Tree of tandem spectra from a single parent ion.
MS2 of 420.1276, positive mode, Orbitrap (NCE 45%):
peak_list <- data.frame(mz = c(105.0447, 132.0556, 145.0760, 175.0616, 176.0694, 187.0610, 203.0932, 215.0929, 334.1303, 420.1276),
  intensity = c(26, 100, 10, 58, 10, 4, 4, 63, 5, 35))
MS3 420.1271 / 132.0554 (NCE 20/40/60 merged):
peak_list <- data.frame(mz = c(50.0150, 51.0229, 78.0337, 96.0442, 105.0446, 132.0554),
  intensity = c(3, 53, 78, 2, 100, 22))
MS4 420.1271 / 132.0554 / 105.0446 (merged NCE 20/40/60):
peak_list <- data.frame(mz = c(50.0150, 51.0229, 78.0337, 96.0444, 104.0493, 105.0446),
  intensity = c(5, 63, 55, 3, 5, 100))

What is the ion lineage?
C19H17F3N5O3+, minus C12H11F3N2O3 gives C7H6N3+, minus CHN gives C6H5N2+
Which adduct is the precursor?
[M+H]+
From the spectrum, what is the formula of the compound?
C19H16F3N5O3
Structure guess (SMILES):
O=C(Cn1nc(-c2cccnc2)n(C2CC2)c1=O)Nc1ccc(OC(F)(F)F)cc1
